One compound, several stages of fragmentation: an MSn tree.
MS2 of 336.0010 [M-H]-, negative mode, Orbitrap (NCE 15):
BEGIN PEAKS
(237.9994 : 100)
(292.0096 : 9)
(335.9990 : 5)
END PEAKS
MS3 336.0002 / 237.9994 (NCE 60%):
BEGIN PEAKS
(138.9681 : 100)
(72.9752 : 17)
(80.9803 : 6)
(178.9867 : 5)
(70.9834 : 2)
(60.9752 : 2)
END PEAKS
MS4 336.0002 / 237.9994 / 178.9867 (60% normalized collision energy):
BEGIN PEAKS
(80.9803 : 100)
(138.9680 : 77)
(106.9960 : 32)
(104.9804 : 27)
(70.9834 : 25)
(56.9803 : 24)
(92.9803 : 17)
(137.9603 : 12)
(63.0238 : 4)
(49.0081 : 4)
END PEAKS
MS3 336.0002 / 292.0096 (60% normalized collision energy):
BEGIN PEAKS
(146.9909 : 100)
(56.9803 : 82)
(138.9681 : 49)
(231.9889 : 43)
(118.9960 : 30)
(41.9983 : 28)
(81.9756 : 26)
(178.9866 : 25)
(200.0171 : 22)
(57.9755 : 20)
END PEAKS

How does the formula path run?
C14H10NO5S2-, minus C4H2O3 gives C10H8NO2S2-, minus C2H3O2 gives C8H5NS2-
C14H10NO5S2-, minus CO2 gives C13H10NO3S2-
Q: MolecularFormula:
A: C14H11NO5S2
Q: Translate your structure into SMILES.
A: COC(=O)c1sc(-c2cccs2)cc1NC(=O)C=CC(=O)O
